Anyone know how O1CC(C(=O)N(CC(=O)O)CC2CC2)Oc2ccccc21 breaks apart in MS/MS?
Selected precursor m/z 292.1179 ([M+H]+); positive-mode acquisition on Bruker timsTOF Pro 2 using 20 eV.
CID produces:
107.050|13 [C7H7O+]
130.087|40 [C6H12NO2+]
135.045|100 [C8H7O2+]
147.045|15 [C9H7O2+]
149.061|13 [C9H9O2+]
161.097|19
164.071|21 [C9H10NO2+]
165.055|6 [C9H9O3+]
184.098|81 [C9H14NO3+]
189.092|44
192.066|59 [C10H10NO3+]
204.066|7 [C11H10NO3+]
220.061|15 [C11H10NO4+]
238.072|17 [C11H12NO5+]
250.071|96 [C12H12NO5+]
292.118|54 [C15H18NO5+]
CCS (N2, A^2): 163.9
